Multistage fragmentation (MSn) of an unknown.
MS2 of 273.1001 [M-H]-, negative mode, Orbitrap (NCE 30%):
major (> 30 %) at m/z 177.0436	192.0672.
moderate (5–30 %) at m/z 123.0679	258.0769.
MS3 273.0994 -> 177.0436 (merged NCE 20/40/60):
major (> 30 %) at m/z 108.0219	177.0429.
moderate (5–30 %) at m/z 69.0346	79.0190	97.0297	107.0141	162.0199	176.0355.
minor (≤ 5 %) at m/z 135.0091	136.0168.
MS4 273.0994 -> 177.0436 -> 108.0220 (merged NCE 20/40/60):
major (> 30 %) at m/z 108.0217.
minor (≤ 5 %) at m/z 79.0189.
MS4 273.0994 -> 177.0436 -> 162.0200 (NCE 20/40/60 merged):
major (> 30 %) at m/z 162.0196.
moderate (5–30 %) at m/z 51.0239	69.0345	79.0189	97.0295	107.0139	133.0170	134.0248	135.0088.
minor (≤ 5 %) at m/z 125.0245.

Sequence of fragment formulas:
C13H13N4O3- -(C4H6N3)-> C9H7NO3- -(C3H3NO)-> C6H4O2-
C13H13N4O3- -(C4H6N3)-> C9H7NO3- -(CH3)-> C8H4NO3-
FORMULA: C13H14N4O3
SMILES: COc1ccc(O)c(C(=O)N2CCn3cnnc3C2)c1
